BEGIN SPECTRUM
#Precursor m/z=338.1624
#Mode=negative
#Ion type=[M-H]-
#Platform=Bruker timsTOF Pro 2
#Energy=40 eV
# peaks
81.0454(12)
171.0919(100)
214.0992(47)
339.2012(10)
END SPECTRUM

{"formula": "C18H21N5O2", "fragments": "214.0992 C12H12N3O-, 171.0919 C11H11N2-, 81.0454 C4H5N2-", "smiles": "Cc1cc(C)n(-c2ccc(C(=O)NCc3cnn(CCO)c3)cc2)n1", "name": "4-(3,5-dimethyl-1H-pyrazol-1-yl)-N-{[1-(2-hydroxyethyl)-1H-pyrazol-4-yl]methyl}benzamide"}
